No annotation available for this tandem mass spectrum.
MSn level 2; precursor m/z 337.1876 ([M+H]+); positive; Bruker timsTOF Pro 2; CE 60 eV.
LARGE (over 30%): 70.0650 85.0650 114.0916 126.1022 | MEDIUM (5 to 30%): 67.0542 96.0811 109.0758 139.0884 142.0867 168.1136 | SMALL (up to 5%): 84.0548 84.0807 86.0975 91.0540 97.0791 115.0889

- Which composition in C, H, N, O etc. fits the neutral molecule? C16H24N4O4
- Assigned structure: OC1CCCCN(CC(=O)N2CCCC(c3noc(C)n3)C2)C1=O
- Name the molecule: 3-hydroxy-1-{2-[3-(5-methyl-1,2,4-oxadiazol-3-yl)piperidin-1-yl]-2-oxoethyl}azepan-2-one
